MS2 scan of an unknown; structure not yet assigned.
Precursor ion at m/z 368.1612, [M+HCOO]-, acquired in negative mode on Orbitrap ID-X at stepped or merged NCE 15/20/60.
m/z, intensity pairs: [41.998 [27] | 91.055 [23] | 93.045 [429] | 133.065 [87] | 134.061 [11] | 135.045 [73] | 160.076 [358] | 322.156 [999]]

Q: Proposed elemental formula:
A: C19H21N3O2
Q: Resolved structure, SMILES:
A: Cc1ccc(C(=O)N2CCCC(C(=O)Nc3ccncc3)C2)cc1
